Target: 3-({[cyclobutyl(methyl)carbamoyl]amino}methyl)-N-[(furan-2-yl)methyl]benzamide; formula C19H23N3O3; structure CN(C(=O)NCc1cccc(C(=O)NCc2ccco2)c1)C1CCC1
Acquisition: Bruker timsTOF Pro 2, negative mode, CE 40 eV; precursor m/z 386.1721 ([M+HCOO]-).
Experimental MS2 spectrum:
intense	227.083 [C13H11N2O2-],255.077 [C14H11N2O3-]
moderate	175.051 [C9H7N2O2-],200.069,340.165 [C19H22N3O3-]
Ion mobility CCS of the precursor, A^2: 194.5
